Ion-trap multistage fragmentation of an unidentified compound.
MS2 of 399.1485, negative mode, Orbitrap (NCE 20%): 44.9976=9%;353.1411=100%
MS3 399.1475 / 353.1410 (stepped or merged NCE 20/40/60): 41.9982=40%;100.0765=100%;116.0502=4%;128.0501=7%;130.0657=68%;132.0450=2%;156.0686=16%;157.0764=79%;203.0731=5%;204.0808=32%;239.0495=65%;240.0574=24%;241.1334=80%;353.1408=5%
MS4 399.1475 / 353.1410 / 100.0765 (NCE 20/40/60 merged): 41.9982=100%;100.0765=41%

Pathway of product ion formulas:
C22H24ClN2O3-, minus CH2O2 gives C21H22ClN2O-, minus C16H12ClN gives C5H10NO-
{"adduct": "[M+HCOO]-", "formula": "C21H23ClN2O", "class": "Organoheterocyclic compounds > Indoles and derivatives > Indoles", "smiles": "CC(C)CC(=O)NCC(c1ccccc1Cl)c1c[nH]c2ccccc12"}
